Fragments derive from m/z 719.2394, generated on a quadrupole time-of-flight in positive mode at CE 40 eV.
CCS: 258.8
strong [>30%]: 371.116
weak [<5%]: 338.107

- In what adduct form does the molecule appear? [2M+Na]+
- Anyone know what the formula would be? C16H20N4O3S
